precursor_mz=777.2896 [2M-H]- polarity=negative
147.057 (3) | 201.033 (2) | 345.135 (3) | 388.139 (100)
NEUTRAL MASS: 389.1488
FORMULA: C21H19N5O3
PRECURSOR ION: C42H37N10O6-
SMILES: O=C(Cn1c(=O)[nH]c(=O)c2ccccc21)NCc1ccc(Cn2ccnc2)cc1
INSTRUMENT: Bruker timsTOF Pro 2
COLLISION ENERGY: 40 eV
CCS: 263.9
